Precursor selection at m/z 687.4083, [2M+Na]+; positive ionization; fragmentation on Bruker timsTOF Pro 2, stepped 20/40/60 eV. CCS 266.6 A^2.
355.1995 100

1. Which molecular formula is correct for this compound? C19H28N2O3
2. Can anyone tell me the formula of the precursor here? C38H56N4NaO6+
3. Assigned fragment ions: 355.1995 C19H28N2NaO3+
